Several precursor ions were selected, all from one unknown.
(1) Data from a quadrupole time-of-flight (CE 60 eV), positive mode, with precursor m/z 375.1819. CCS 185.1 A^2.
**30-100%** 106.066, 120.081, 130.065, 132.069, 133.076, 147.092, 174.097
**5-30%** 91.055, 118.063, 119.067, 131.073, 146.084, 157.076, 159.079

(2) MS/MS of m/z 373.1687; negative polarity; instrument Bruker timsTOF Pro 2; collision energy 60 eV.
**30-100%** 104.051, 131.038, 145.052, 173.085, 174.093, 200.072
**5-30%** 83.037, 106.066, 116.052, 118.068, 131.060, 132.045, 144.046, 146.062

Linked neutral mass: 374.1746 from 375.1819 as [M+H]+, 374.1760 from 373.1687 as [M-H]-
formula	C22H22N4O2
fragments	from the [M-H]- precursor, 200.072 C12H10NO2-, 174.093 C11H12NO-, 144.046 C9H6NO-, 132.045 C8H6NO-, 104.051 C7H6N-
name	N-[1-(2-methylphenyl)-1H-pyrazol-5-yl]-2-[4-(2-oxopyrrolidin-1-yl)phenyl]acetamide
smiles	n1ccc(NC(=O)Cc2ccc(N3CCCC3=O)cc2)n1-c1ccccc1C
